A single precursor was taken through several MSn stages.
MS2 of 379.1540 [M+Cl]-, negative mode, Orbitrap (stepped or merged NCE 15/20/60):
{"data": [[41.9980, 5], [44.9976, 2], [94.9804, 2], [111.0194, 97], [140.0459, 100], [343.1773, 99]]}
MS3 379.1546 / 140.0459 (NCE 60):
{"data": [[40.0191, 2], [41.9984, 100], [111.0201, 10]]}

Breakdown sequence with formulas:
C18H24ClN4O3-, minus C13H18ClNO gives C5H6N3O2-
formula	C18H24N4O3
smiles	CCc1ccc(C(NC(=O)N2CC3(C2)NC(=O)NC3=O)C(C)C)cc1
